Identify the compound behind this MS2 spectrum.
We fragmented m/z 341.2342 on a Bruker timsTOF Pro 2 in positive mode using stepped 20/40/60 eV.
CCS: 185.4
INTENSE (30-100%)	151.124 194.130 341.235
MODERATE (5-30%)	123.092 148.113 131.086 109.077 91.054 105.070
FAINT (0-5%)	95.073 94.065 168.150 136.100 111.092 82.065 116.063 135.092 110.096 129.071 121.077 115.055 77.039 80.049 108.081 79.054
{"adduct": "[M+H]+", "formula": "C20H28N4O", "smiles": "Cc1ccccc1C1CC1NC(=O)NC(C)Cc1c(C)nn(C)c1C"}
